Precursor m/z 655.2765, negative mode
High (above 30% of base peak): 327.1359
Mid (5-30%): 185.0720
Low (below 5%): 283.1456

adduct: [2M-H]-
formula: C18H20N2O4
rdbe: 10
smiles: Cc1ccc2cc(C(=O)NC3(CC(=O)O)CCOCC3)ccc2n1
instrument: Bruker timsTOF Pro 2
collision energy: stepped 20/40/60 eV
ccs: 247.8
